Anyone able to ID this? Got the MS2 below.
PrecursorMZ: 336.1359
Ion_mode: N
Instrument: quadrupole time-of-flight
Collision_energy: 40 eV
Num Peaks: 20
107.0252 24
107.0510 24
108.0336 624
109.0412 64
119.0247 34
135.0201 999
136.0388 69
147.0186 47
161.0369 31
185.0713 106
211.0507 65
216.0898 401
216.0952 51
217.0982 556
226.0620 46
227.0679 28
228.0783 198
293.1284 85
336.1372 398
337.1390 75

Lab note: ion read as [M-H]-, so M = 336.1359 + 1.0073 = 337.1432 Da.
Formula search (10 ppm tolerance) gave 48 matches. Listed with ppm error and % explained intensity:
C19H19N3O3 +1.6 ppm, 98%
C9H17F2N9O3 +2.8 ppm, 98%
C9H20FN9O2S -3.8 ppm, 98%
C13H20N7O2P +4.6 ppm, 98%
C12H16FN9O2 +6.2 ppm, 98%
Tied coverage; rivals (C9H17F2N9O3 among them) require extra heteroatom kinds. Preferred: C19H19N3O3, +1.6 ppm, RDBE 12.
Given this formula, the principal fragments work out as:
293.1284 C18H17N2O2-, loss of isocyanic acid (CHNO)
228.0783 C12H10N3O2-, loss of C7H8O
217.0982 C12H13N2O2-, loss of C7H5NO
216.0898 C12H12N2O2-, loss of C7H6NO
185.0713 C11H9N2O-, loss of C8H9NO2
135.0201 C6H3N2O2-, loss of C13H15NO
108.0336 C5H4N2O-, loss of C14H14NO2
Cleaved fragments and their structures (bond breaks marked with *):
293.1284 *c1cccc(Oc2ccc(NC(=O)C3CC3C3CC3)cn2)c1
228.0783 *Nc1ccc(Oc2cccc(C(N)=O)c2)nc1
217.0982 *Oc1ccc(NC(=O)C2CC2C2CC2)cn1
216.0898 *Oc1ccc(NC(=O)C2CC2C2CC2)cn1
These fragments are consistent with N-[6-(3-carbamoylphenoxy)pyridin-3-yl]-[1,1'-bi(cyclopropane)]-2-carboxamide, C19H19N3O3 (C(=O)(Nc1ccc(Oc2cccc(C(N)=O)c2)nc1)C1CC1C1CC1).
